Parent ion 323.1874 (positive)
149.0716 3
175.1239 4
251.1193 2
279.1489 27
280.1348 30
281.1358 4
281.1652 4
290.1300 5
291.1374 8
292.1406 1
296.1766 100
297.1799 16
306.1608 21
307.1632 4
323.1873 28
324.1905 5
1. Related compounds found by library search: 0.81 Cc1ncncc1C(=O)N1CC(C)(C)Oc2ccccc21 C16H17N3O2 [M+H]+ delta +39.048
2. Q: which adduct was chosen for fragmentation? [M+H]+
3. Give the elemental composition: C19H22N4O
4. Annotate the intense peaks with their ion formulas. 306.1608 C19H20N3O+; 291.1374 C18H17N3O+; 280.1348 C16H16N4O+
5. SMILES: CC(C)c1ncncc1C(=O)N1CCN(C2CC2)c2ccccc21
6. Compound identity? 1-cyclopropyl-4-[4-(propan-2-yl)pyrimidine-5-carbonyl]-1,2,3,4-tetrahydroquinoxaline
7. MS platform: Bruker timsTOF Pro 2
8. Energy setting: 20 eV
9. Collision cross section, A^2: 177.2
